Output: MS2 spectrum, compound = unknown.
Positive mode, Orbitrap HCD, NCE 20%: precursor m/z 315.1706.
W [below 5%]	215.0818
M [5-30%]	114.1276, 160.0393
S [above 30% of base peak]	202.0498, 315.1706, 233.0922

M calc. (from [M+H]+): 315.1706 - 1.0073 = 314.1633 Da
Note: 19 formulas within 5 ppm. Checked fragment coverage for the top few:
C10H24ClFN6O2 0.0 ppm, 92%
C9H24FN6O3P +0.5 ppm, 92%
C18H22N2O3 +0.9 ppm, 100%
C11H22N8OS -1.3 ppm, 92%
C8H20F2N8O3 +2.2 ppm, 92%
Top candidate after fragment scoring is C18H22N2O3 at +0.9 ppm with RDBE 9.
Subformula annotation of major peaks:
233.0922 C12H13N2O3+, loss of C6H10
202.0498 C11H8NO3+, loss of C7H15N
160.0393 C9H6NO2+, loss of C9H17NO
114.1276 C7H16N+, loss of C11H7NO3
For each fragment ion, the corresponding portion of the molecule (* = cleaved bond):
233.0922 *N(C)C(=O)CCN1C(=O)c2ccccc2C1=O
202.0498 *C(=O)CCN1C(=O)c2ccccc2C1=O
160.0393 *CN1C(=O)c2ccccc2C1=O
114.1276 *N(C)C1CCCCC1
Verdict: N-cyclohexyl-3-(1,3-dioxo-1,3-dihydro-2H-isoindol-2-yl)-N-methylpropanamide, formula C18H22N2O3, SMILES CN(C(=O)CCN1C(=O)c2ccccc2C1=O)C1CCCCC1.
